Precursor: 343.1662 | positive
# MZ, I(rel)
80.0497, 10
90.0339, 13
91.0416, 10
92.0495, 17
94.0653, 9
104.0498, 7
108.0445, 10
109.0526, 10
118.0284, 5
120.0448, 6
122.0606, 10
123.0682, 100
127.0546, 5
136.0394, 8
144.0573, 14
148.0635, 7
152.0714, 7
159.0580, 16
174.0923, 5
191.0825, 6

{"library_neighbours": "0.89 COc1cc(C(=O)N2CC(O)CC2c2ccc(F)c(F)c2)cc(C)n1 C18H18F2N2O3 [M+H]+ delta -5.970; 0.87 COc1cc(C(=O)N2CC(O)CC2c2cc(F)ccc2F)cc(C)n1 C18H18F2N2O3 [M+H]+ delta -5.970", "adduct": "[M+H]+", "neutral_mass": "342.1580", "candidate_formulas": "C16H23FN2O5 (-0.5 ppm), C19H22N2O4 (+2.8 ppm), C11H27ClN6O2S (-4.5 ppm), C15H26F3O3P (+5.1 ppm); 57 CHNOPSFCl formulas within 10 ppm", "formula": "C19H22N2O4", "fragments": "144.0573 C10H8O+; 123.0682 C7H9NO+; 92.0495 C6H6N+", "smiles": "COc1cccc(C2CC(O)CN2C(=O)c2cc(C)nc(OC)c2)c1", "name": "1-(2-methoxy-6-methylpyridine-4-carbonyl)-5-(3-methoxyphenyl)pyrrolidin-3-ol", "instrument": "Bruker timsTOF Pro 2", "collision_energy": "60 eV", "ccs": "177.8"}
